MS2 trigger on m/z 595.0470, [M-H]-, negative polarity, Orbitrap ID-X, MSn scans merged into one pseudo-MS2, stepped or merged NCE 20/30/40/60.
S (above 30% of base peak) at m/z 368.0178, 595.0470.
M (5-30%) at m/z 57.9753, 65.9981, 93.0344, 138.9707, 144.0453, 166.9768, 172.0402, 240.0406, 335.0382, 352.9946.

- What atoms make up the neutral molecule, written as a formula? C23H13F9N4O3S
- Predicted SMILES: COc1cc(C=C(C#N)C(=O)Nc2nnc(C(F)(F)F)s2)ccc1OCc1ccc(C(F)(F)F)cc1C(F)(F)F
